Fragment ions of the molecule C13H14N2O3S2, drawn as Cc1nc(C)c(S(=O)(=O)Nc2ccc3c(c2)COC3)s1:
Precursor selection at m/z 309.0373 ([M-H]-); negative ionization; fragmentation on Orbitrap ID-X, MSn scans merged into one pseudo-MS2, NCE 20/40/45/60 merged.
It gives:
106.066 ... 100 C7H8N-
70.996 ... 87
112.023 ... 64 C5H6NS-
309.037 ... 46 C13H13N2O3S2-
122.061 ... 22 C7H8NO-
134.061 ... 15 C8H8NO-
104.051 ... 8 C7H6N-
69.988 ... 8
